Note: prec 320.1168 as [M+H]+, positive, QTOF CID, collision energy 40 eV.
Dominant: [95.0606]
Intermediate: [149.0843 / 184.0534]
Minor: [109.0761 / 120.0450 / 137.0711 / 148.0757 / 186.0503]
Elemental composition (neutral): C16H18ClN3O2
Compound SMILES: CC1CN(C(=O)CCc2cnn(C)c2)c2cc(Cl)ccc2O1
